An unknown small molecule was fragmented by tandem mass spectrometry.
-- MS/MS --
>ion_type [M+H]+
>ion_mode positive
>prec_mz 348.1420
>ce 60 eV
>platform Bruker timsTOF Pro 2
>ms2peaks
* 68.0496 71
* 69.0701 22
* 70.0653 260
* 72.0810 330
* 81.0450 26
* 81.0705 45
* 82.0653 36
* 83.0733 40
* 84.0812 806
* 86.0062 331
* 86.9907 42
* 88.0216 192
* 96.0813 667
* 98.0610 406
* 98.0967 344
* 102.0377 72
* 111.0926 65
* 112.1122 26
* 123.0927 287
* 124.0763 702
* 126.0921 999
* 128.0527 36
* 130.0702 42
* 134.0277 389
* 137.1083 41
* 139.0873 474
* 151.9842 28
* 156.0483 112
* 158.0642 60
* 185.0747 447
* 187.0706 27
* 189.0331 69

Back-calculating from [M+H]+, 348.1420 - 1.0073 yields a neutral mass of 347.1347 Da.
The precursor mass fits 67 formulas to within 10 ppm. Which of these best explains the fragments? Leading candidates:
C9H20F3N7O2S -1.2 ppm, 99%
C12H19F2N7OS +2.1 ppm, 99%
C14H25N3O3S2 +2.9 ppm, 100%
Candidate C14H25N3O3S2 preferred (+2.9 ppm, RDBE 4); candidates such as C9H20F3N7O2S achieve the same coverage only with more heteroatom kinds.
Assign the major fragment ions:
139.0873 C7H11N2O+, loss of C7H15NO2S2
126.0921 C7H12NO+, loss of C7H14N2O2S2
124.0763 C7H10NO+, loss of C7H16N2O2S2
96.0813 C6H10N+, loss of C8H16N2O3S2
84.0812 C5H10N+, loss of C9H16N2O3S2; tetrahydropyridinium (piperidine type)
Portions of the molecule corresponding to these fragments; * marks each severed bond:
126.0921 *CC(*)C(=O)N1CCCC1
124.0763 *CC(*)C(=O)N1CCCC1
96.0813 *N1CCCCC1C
84.0812 *C1CCCCN1*
Match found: C14H25N3O3S2 / CC1CCCCN1S(=O)(=O)N1CSCC1C(=O)N1CCCC1
